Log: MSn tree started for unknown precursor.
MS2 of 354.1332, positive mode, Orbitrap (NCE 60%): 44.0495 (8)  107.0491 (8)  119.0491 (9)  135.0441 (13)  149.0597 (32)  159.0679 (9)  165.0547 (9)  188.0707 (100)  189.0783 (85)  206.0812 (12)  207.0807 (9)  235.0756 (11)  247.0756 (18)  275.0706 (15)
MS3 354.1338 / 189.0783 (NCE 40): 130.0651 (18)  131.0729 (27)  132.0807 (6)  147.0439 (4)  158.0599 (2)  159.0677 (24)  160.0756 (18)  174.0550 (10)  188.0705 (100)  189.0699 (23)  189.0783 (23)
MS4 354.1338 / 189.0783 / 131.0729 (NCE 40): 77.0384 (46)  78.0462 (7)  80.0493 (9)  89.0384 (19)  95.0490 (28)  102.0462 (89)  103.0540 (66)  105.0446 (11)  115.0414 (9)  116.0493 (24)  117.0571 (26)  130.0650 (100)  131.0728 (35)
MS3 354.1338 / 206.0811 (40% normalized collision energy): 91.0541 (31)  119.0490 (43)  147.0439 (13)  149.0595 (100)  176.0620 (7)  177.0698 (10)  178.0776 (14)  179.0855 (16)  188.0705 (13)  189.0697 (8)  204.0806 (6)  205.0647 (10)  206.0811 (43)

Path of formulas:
C20H20NO5+, minus C9H9O3 gives C11H11NO2+, minus C2H2O2 gives C9H9N+
C20H20NO5+, minus C9H8O2 gives C11H12NO3+
Precursor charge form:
[M]+
Proposed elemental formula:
C20H20NO5+
Identify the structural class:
Alkaloids and derivatives > Protoberberine alkaloids and derivatives
What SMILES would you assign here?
C[N+]12CCc3cc4c(cc3C1(O)Cc1ccc3c(c1C2)OCO3)OCO4
Substance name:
Hydroprotopine
